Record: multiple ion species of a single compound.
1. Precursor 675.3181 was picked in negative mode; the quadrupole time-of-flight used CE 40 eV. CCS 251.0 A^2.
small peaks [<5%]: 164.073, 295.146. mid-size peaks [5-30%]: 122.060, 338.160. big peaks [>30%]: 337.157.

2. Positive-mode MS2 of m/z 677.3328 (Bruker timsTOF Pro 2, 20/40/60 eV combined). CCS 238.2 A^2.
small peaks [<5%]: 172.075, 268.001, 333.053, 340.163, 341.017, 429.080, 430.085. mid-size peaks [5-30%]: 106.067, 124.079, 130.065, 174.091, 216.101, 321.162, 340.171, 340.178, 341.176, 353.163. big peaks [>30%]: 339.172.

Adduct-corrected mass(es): 338.1627 from 675.3181 as [2M-H]-, 338.1628 from 677.3328 as [2M+H]+.
Best-fit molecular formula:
C20H22N2O3
Assigned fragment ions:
from the [2M-H]- precursor, 337.157 C20H21N2O3-, 295.146 C18H19N2O2-, 122.060 C7H8NO-
Which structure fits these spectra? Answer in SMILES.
CC(=O)N1CC(CCC(=O)Nc2cc(C)ccc2O)c2ccccc21
What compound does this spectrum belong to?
3-(1-acetyl-2,3-dihydro-1H-indol-3-yl)-N-(2-hydroxy-5-methylphenyl)propanamide
